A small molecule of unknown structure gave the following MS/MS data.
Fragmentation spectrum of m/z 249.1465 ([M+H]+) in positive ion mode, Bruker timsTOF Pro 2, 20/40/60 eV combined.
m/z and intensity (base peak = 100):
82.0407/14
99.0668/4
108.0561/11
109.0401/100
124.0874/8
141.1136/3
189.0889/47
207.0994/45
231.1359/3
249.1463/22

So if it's [M+H]+, the molecule itself is 249.1465 - 1.0073 = 248.1392 Da.
Against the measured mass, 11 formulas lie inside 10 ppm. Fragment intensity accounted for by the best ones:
C13H19F3O +1.7 ppm, 55%
C11H16N6O +2.7 ppm, 100%
C10H20N2O5 +8.1 ppm, 53%
m/z 109.0401 fits C11H16N6O (as C5H5N2O+) and rules out C13H19F3O.
Selected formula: C11H16N6O (error +2.7 ppm, RDBE 7).
Consistent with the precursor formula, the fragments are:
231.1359 C11H15N6+, loss of water (H2O)
207.0994 C8H11N6O+, loss of propene (C3H6)
189.0889 C8H9N6+, loss of C3H8O
141.1136 C6H13N4+, loss of C5H4N2O
124.0874 C6H10N3+, loss of C5H7N3O
109.0401 C5H5N2O+, loss of C6H12N4
108.0561 C5H6N3+, loss of C6H11N3O
99.0668 C3H7N4+, loss of C8H10N2O
82.0407 C3H4N3+, loss of C8H13N3O
The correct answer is 3-methyl-N-{[1-(propan-2-yl)-1H-1,2,4-triazol-5-yl]methyl}-1H-pyrazole-5-carboxamide, C11H16N6O, SMILES Cc1cc(C(=O)NCc2ncnn2C(C)C)[nH]n1.
